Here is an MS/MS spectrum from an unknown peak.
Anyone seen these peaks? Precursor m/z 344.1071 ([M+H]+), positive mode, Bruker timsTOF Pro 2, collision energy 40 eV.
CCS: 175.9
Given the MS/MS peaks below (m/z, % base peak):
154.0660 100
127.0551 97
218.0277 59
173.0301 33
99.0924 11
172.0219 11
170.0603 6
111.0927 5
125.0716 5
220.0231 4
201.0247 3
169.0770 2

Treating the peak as [M+H]+ leaves a neutral of 344.1071 - 1.0073 = 343.0998 Da.
Exam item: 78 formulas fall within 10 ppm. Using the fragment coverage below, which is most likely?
C14H18FN3O4S -1.1 ppm, 100%
C17H17N3O3S +2.2 ppm, 100%
C15H14FN7S -5.0 ppm, 100%
Coverage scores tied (C17H17N3O3S, C15H14FN7S); formula set to C17H17N3O3S (+2.2 ppm, RDBE 11).
Annotated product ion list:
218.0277 C11H8NO2S+, loss of C6H10N2O
173.0301 C10H7NS+, loss of C7H11N2O3
154.0660 C11H8N+, loss of C6H10N2O3S
127.0551 C10H7+, loss of C7H11N3O3S
99.0924 C5H11N2+, loss of C12H7NO3S
Structure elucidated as c12cccc3cccc(c13)N(Cc1nc(CCCC)no1)S2(=O)=O; its formula is C17H17N3O3S.
